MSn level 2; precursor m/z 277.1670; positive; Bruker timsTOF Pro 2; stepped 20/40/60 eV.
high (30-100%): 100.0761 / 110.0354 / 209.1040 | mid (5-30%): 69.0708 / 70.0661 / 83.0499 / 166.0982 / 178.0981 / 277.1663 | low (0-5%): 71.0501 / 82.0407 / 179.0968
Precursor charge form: [M+H]+
Which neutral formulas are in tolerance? C14H20N4O2 (+4.0 ppm), C11H24N4O2S (-8.2 ppm), C13H24O6 (+8.8 ppm), C9H18F2N8 (-9.1 ppm); 10 CHNOPSFCl formulas within 10 ppm
Assigned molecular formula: C14H20N4O2
What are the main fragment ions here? 209.1040 C9H13N4O2+; 178.0981 C9H12N3O+; 110.0354 C4H4N3O+; 100.0761 C5H10NO+; 83.0499 C5H7O+
Which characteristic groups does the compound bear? urea, pyrazole
Exam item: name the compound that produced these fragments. 1-[1-(1-cyclopropylethyl)-1H-pyrazol-4-yl]-3-[(1R,5S,6R)-3-oxabicyclo[3.1.0]hexan-6-yl]urea
What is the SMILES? C1CC1C(C)n1cc(NC(=O)NC2C3COCC32)cn1
